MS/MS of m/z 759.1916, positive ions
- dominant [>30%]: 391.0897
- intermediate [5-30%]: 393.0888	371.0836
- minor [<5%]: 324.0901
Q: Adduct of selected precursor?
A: [2M+Na]+
Q: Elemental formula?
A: C17H18F2N2O3S
Q: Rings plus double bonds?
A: 9
Q: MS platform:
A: Bruker timsTOF Pro 2
Q: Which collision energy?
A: 20/40/60 eV combined
Q: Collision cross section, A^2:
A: 262.0
